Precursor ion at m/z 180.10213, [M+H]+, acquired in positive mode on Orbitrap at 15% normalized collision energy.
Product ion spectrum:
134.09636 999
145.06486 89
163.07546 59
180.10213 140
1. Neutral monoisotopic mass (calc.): 179.0946
2. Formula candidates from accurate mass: C10H13NO2 (+1.3 ppm)
3. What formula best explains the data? C10H13NO2
4. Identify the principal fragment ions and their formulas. 163.07546 C10H11O2+, 145.06486 C10H9O+, 134.09636 C9H12N+
5. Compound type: Organic acids and derivatives / Carboxylic acids and derivatives
6. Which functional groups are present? carboxylic acid, primary amine, benzene ring
7. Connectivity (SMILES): OC(=O)C(N)Cc1cccc(C)c1
8. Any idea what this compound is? 3-Methyl-L-phenylalanine
